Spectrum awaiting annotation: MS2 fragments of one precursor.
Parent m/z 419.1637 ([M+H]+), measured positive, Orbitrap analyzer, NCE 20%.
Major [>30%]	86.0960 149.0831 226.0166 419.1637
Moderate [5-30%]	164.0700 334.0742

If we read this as [M+H]+, the neutral should be 419.1637 - 1.0073 = 418.1564 Da.
Formula: C21H26N2O5S, +0.4 ppm, RDBE 10 (one of 84 candidates at 5 ppm).
Observed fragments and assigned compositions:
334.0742 C16H16NO5S+, loss of piperidine (C5H11N)
226.0166 C9H8NO4S+, loss of C12H19NO
149.0831 C9H11NO+, loss of C12H16NO4S
86.0960 C5H12N+, loss of C16H15NO5S
It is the C21H26N2O5S compound drawn as C1CCCN(C(CNS(=O)(=O)c2ccc3c(c2)OCO3)c2ccccc2OC)C1.
